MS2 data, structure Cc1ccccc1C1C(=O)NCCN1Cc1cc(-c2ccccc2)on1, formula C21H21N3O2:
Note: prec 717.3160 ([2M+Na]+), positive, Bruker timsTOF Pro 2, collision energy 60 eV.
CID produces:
[105.0698;36 | 132.0813;323 | 146.0957;28 | 160.0760;149 | 160.1128;51 | 175.1233;999 | 196.0737;25 | 203.1181;719 | 225.1004;963 | 370.1526;95]
